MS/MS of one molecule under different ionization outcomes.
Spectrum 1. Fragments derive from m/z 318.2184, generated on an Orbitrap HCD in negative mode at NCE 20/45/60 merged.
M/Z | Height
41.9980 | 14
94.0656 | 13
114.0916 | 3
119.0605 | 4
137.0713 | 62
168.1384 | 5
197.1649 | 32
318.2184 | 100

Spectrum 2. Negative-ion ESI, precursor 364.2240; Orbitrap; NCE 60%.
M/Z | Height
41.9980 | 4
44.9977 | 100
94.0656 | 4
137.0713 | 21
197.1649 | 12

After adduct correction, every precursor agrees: 319.2257 from 318.2184 as [M-H]-; 319.2258 from 364.2240 as [M+HCOO]-.
formula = C18H29N3O2
fragments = from the [M+HCOO]- precursor, 94.0656 C6H8N-; 41.9980 CNO-
smiles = C1CC(CC(=O)NCCCC)CCN1C(=O)c1[nH]c(C)cc1C
